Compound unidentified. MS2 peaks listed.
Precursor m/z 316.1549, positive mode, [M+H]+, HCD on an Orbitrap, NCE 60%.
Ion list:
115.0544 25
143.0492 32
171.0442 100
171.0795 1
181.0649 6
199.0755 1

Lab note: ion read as [M+H]+, so M = 316.1549 - 1.0073 = 315.1476 Da.
16 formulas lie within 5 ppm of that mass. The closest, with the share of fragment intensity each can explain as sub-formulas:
C10H23ClFN5O3 +0.9 ppm, 65%
C9H23FN5O4P +1.4 ppm, 99%
C18H21NO4 +1.8 ppm, 99%
C8H19F2N7O4 +3.1 ppm, 99%
Tied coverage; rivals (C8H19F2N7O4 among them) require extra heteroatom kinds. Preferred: C18H21NO4, +1.8 ppm, RDBE 9.
Annotated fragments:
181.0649 C13H9O+, loss of C5H13NO3
171.0442 C11H7O2+, loss of C7H15NO2
143.0492 C10H7O+, loss of C8H15NO3
115.0544 C9H7+, loss of C9H15NO4
Likely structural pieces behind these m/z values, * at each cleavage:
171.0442 *Oc1ccc2ccccc2c1C(*)=O
143.0492 *Oc1ccc2ccccc2c1*
The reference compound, CCOc1ccc2ccccc2c1C(=O)N1CC(O)CC(O)C1, has the formula C18H21NO4.
